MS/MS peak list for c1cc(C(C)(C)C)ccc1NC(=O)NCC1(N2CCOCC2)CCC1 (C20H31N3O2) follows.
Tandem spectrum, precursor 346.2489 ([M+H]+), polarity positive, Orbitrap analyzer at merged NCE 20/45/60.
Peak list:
42.0337:4 67.0540:27 84.0806:57 88.0755:9 126.0911:7 154.1226:23 171.1492:15 197.1286:8 259.1809:7 346.2486:100
